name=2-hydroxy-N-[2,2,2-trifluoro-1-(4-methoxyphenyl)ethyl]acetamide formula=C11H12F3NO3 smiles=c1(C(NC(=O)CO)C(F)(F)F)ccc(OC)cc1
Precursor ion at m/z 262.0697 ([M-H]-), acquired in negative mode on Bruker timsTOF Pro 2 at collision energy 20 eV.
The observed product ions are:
STRONG, 30-100% | 177.023; 192.046 [C10H7FNO2-]
MEDIUM, 5-30% | 178.030; 212.052 [C10H8F2NO2-]; 242.063 [C11H10F2NO3-]; 262.069 [C11H11F3NO3-]
WEAK, 0-5% | 134.062; 157.017
